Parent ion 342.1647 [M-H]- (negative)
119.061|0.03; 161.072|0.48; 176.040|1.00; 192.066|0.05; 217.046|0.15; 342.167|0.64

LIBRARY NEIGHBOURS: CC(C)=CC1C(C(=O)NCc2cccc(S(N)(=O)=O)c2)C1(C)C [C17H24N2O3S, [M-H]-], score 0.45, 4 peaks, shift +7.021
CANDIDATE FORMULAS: C19H25N3OS (+0.4 ppm), C18H27ClFNO2 (+1.6 ppm), C14H20F3N7 (-3.6 ppm), C18H30ClNOS (-4.9 ppm), C15H25N3O6 (-6.9 ppm); 42 CHNOPSFCl formulas within 10 ppm
FORMULA: C19H25N3OS
GROUPS: amide; nitrile; thioether; pyridine
NAME: 2-[(3-cyano-4,5,6-trimethylpyridin-2-yl)sulfanyl]-N-[2-(cyclohex-1-en-1-yl)ethyl]acetamide
SMILES: Cc1nc(SCC(=O)NCCC2=CCCCC2)c(C#N)c(C)c1C
INSTRUMENT: Bruker timsTOF Pro 2
COLLISION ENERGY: stepped 20/40/60 eV
CCS: 176.9
